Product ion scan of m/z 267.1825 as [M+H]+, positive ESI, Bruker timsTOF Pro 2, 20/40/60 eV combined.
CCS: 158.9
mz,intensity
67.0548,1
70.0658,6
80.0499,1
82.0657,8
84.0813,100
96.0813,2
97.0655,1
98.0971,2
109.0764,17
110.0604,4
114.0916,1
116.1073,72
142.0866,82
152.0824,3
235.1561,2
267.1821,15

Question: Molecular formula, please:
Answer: C13H22N4O2
Question: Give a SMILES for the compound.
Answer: COC1CCCN(C(=O)NCCc2cnn(C)c2)C1
